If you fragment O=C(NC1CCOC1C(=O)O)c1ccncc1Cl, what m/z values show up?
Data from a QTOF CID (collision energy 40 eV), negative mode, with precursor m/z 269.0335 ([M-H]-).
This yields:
high [> 30 %]: 156.0304. mid [5–30 %]: 170.0039; 140.9929; 84.0437; 78.0344. low [≤ 5 %]: 154.9997; 126.0112.
Ion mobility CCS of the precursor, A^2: 169.7
